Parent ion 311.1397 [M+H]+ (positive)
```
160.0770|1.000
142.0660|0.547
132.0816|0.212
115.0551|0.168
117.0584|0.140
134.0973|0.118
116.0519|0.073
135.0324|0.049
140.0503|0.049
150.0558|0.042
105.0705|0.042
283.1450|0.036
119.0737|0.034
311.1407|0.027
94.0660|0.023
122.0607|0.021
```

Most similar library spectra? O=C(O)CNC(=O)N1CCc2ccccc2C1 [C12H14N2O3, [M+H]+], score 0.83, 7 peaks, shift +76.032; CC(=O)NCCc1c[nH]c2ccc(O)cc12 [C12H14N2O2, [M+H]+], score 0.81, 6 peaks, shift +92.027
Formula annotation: C18H18N2O3
double_bond_equivalents: 11
Which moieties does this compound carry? amide, methoxy, benzene ring
SMILES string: COc1ccccc1NC(=O)C(=O)N1CCc2c(C)cccc21
Identify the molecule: N-(2-methoxyphenyl)-2-(4-methyl-2,3-dihydro-1H-indol-1-yl)-2-oxoacetamide
Instrument: Bruker timsTOF Pro 2
CE: stepped 20/40/60 eV
Collision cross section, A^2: 171.8
